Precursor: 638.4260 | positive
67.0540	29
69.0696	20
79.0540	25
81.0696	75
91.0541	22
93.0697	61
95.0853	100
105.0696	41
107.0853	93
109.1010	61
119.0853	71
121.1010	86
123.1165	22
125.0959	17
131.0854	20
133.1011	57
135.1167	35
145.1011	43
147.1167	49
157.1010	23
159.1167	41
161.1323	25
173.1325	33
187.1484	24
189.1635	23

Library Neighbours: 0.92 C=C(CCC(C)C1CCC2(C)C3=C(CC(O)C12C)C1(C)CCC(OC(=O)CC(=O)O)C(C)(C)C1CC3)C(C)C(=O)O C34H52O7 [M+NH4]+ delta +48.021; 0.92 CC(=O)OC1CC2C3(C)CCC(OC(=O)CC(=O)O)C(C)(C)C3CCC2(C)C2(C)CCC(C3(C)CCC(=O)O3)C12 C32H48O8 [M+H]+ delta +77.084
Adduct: [M+NH4]+
Neutral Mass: 620.3924
Candidate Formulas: C35H56O9 (-0.4 ppm), C35H55F2N2O3P (+0.5 ppm), C26H58FN4O9P (-0.6 ppm), C28H52F3N8O2P (+3.0 ppm), C23H56N8O9S (+5.0 ppm); 134 CHNOPSFCl formulas within 5 ppm
Formula: C35H56O9
Fragments: 121.1010 C9H13+; 119.0853 C9H11+; 107.0853 C8H11+; 95.0853 C7H11+; 81.0696 C6H9+
Class: Triterpenoids
Smiles: C=C(C)C(O)CCC(C)(O)C1(O)CCC2(C)C1C(OC(C)=O)CC1C3(C)CCC(OC(=O)CC(=O)O)C(C)(C)C3CCC12C
Reported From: Betula pendula
Instrument: Orbitrap ID-X
Collision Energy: 60% (normalized)
